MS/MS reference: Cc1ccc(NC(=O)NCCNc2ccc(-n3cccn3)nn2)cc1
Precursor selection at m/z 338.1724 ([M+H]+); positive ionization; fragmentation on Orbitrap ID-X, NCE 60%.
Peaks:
231.0990 (38, C10H11N6O+), 188.0931 (100, C9H10N5+), 177.1022 (19, C10H13N2O+), 161.0822 (9), 120.0556 (14, C6H6N3+), 106.0651 (7, C7H8N+), 44.0496 (17, C2H6N+), 42.0340 (6, C2H4N+)
